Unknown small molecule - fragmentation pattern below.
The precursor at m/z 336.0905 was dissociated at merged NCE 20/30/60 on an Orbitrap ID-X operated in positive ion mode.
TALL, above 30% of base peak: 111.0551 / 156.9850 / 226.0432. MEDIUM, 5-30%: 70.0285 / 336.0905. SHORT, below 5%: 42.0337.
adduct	[M+H]+
formula	C16H15ClFN3O2
smiles	Cc1nccc(OC2CCN(C(=O)c3c(F)cccc3Cl)C2)n1
